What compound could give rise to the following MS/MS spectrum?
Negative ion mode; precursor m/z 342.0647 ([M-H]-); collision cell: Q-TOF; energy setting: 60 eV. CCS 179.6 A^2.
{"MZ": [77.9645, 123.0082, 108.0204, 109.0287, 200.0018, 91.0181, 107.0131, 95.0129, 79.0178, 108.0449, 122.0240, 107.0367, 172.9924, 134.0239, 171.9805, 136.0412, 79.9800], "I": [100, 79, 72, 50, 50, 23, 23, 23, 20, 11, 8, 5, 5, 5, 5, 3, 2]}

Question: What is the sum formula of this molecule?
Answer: C14H17NO7S
Question: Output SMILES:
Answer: O=C(O)C1(CNS(=O)(=O)c2cccc3c2OCO3)CCOCC1
Question: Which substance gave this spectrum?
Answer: 4-[(1,3-dioxaindane-4-sulfonamido)methyl]oxane-4-carboxylic acid
